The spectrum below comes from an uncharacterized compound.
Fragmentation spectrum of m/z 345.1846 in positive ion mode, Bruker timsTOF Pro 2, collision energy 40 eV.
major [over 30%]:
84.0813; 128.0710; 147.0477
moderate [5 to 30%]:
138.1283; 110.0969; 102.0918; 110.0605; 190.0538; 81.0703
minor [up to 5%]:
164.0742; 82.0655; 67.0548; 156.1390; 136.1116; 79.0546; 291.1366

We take [M+H]+, so the intact neutral weighs 345.1846 - 1.0073 = 344.1773 Da.
10 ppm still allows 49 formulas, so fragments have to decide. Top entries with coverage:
C14H22F2N6O2 +0.3 ppm, 85%
C16H28N2O4S +1.0 ppm, 99%
C10H29N6O3PS +4.0 ppm, 94%
C9H25FN8O3S +5.5 ppm, 96%
Result: C16H28N2O4S (+1.0 ppm, RDBE 4). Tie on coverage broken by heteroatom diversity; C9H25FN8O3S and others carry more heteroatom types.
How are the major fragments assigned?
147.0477 C6H11O2S+, loss of C10H18N2O2
138.1283 C9H16N+, loss of C7H13NO4S
128.0710 C6H10NO2+, loss of C10H19NO2S
110.0969 C7H12N+, loss of C9H17NO4S
110.0605 C6H8NO+, loss of C10H21NO3S
102.0918 C5H12NO+, loss of C11H17NO3S
84.0813 C5H10N+, loss of C11H19NO4S; tetrahydropyridinium (piperidine type)
Candidate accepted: O=C(NCC1CCCS(=O)(=O)C1)N1CCC(OCC2CC2)CC1, C16H28N2O4S.
